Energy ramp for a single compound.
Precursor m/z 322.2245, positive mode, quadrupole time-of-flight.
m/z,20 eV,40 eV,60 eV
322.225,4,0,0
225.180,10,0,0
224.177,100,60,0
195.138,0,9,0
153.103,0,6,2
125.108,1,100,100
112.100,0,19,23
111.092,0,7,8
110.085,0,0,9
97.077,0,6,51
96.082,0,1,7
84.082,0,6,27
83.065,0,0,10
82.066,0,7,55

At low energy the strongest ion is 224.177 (C12H22N3O+), but at high energy 125.108 (C7H13N2+) outgrows it.
What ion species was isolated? [M+H]+. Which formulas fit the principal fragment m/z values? 224.177 C12H22N3O+, 125.108 C7H13N2+, 112.100 C6H12N2+, 97.077 C5H9N2+, 84.082 C5H10N+, 82.066 C5H8N+. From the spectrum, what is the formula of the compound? C16H27N5O2. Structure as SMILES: CCc1nnc(C(C)N2CCN(CC(=O)N3CCCC3)CC2)o1.
